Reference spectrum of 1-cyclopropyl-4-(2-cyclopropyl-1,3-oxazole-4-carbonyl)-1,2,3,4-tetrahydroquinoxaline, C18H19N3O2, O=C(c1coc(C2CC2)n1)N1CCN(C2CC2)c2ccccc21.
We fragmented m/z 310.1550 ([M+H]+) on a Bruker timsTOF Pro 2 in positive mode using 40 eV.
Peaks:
M/Z: 173.108,159.093,145.090,145.077,136.040,133.076,132.069,131.061,118.066,108.044,80.049
relative abundance: 999,54,24,91,414,24,65,68,33,40,60
ion: C11H13N2+,C10H11N2+,C10H11N+,C9H9N2+,C7H6NO2+,C8H9N2+,C8H8N2+,C8H7N2+,C8H8N+,C6H6NO+,C5H6N+
